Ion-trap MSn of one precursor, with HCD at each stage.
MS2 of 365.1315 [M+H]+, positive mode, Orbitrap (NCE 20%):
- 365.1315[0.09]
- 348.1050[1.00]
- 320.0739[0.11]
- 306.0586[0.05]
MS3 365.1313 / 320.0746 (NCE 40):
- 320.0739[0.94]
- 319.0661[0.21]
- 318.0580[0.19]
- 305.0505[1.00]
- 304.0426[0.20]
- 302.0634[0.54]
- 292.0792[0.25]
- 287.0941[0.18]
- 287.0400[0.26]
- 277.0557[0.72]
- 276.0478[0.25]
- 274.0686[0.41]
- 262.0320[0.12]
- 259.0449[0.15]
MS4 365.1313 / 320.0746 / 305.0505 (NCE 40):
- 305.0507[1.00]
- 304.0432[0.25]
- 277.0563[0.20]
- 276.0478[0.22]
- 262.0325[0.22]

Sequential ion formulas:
C21H21N2O2S+, minus C2H7N gives C19H14NO2S+, minus CH3 gives C18H11NO2S+
{"formula": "C21H20N2O2S", "smiles": "Cc1cc(O)c(-c2ccc(C(C)CN)cc2)c2c1[nH]c(=O)c1sccc12"}
